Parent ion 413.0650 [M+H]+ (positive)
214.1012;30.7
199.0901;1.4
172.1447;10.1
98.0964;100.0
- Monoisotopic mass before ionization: 412.0569
- What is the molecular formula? C16H21BrN4O2S
- Deduced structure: O=C(CCN1CCCCC1)NNC(=S)NC(=O)c1ccc(Br)cc1
- Instrument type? Orbitrap ID-X
- CE: NCE 30
